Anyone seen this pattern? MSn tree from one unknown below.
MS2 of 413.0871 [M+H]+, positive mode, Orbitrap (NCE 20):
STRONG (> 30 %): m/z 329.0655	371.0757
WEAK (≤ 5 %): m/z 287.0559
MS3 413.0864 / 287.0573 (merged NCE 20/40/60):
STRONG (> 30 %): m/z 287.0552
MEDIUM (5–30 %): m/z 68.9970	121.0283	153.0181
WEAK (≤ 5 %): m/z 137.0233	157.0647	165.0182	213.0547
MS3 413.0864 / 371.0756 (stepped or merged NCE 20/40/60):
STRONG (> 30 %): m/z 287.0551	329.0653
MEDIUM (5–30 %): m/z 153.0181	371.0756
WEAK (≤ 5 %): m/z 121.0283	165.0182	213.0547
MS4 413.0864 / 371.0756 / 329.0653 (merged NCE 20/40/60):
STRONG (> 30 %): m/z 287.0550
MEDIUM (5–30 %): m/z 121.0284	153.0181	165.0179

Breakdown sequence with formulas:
C21H17O9+, minus C2H2O gives C19H15O8+, minus C2H2O gives C17H13O7+
1. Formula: C21H16O9
2. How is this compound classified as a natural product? Shikimates and Phenylpropanoids > Flavonoids
3. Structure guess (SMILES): c1c(OC(C)=O)cc(O)c2c(=O)c(OC(C)=O)c(-c3ccc(OC(C)=O)cc3)oc12
4. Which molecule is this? 3,7,4'-Tri-O-Acetyl Kaempferol
5. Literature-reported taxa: Tetrapanax papyrifer
